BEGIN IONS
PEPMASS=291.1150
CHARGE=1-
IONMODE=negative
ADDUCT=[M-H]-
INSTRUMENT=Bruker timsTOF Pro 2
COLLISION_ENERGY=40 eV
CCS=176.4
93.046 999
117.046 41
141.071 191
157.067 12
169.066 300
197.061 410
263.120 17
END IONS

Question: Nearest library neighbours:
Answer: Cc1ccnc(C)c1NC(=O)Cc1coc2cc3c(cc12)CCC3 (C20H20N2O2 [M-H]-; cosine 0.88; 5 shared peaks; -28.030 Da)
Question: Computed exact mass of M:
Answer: 292.1212
Question: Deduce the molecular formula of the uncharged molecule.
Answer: C18H16N2O2
Question: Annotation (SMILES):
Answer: O=C(Cc1coc2cc3c(cc12)CCC3)Nc1cccnc1
